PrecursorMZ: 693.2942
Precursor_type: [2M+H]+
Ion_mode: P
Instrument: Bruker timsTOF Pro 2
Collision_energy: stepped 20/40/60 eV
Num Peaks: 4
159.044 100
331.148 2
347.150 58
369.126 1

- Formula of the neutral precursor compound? C20H18N4O2
- Assign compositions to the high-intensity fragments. 347.150 C20H19N4O2+, 159.044 C10H7O2+
- Which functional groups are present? amide, nitrile, benzene ring, pyridine, piperazine
- Best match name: 2-[4-(2H-chromene-3-carbonyl)piperazin-1-yl]pyridine-4-carbonitrile
- SMILES: N#Cc1ccnc(N2CCN(C(=O)C3=Cc4ccccc4OC3)CC2)c1
